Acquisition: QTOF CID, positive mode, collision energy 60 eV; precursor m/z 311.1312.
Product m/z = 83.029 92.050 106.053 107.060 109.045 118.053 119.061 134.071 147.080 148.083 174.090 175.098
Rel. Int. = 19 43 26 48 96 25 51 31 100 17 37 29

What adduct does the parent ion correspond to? [M+H]+. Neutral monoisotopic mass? 310.1230. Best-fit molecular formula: C17H15FN4O. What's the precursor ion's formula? C17H16FN4O+. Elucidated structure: Cc1n[nH]c(-c2ccc(NC(=O)Cc3cccc(F)c3)cc2)n1.
